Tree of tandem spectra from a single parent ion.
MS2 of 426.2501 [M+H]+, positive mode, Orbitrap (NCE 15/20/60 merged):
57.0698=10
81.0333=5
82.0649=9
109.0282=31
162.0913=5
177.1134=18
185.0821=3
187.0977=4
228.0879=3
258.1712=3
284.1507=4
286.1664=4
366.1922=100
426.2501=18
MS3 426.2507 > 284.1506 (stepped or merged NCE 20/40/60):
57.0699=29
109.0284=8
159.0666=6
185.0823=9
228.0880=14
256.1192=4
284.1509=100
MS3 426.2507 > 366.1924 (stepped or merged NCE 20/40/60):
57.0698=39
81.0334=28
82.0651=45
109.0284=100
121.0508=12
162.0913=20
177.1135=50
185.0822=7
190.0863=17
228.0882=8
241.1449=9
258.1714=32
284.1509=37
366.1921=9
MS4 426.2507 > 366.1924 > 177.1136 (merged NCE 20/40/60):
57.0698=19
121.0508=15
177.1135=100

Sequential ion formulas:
C23H32N5O3+ -(C8H14O2)-> C15H18N5O+
C23H32N5O3+ -(C3H8O)-> C20H24N5O2+ -(C11H11NO2)-> C9H13N4+
Q: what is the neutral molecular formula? C23H31N5O3
Top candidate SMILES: CC(C)OCc1ccc(C(=O)N2CCC(c3nnc4ccc(C(C)(C)C)nn34)CC2)o1
